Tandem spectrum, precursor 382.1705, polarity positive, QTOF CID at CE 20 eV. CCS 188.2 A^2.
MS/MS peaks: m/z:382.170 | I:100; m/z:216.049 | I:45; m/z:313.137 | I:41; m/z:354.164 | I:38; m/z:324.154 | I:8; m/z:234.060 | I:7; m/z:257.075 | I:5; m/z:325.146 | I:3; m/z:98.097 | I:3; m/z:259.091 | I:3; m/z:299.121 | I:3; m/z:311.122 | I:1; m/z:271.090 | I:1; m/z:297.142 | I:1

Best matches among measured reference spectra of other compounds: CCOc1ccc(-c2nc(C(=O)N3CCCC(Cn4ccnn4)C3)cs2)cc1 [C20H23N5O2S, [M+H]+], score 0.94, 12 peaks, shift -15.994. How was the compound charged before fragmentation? [M+H]+. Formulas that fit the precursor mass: C15H26F2N3O4P (+0.9 ppm), C20H23N5OS (+2.3 ppm), C17H19N9O2 (-7.7 ppm), C16H25F2NO7 (+8.7 ppm); 78 CHNOPSFCl formulas within 10 ppm. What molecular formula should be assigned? C20H23N5OS. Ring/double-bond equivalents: 12. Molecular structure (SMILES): Cc1ccc(-c2nc(C(=O)N3CCCC(Cn4ccnn4)C3)cs2)c(C)c1.
